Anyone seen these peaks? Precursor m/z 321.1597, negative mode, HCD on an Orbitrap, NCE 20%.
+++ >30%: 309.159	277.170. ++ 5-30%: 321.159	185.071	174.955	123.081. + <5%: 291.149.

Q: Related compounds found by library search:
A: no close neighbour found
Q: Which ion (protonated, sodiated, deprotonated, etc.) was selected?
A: [M-H]-
Q: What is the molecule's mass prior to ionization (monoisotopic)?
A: 322.1681
Q: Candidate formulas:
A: C13H19FN8O (+1.2 ppm), C17H26ClF3 (-1.7 ppm), C12H23F5N2O2 (-3.1 ppm), C14H27ClN2O4 (+3.2 ppm), C20H22N2O2 (-3.6 ppm); 15 CHNOPSFCl formulas within 5 ppm
Q: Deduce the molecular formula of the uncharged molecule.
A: C20H22N2O2
Q: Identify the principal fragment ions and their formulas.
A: 309.159 C19H21N2O2-, 277.170 C19H21N2-, 123.081 C8H11O-
Q: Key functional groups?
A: carboxylic acid; tertiary amine; benzene ring; indole; piperidine
Q: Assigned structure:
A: CCC12C=C(C(=O)O)n3c4c(c5ccccc53)CCN(CCC1)C42
Q: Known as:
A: Apovincaminic acid
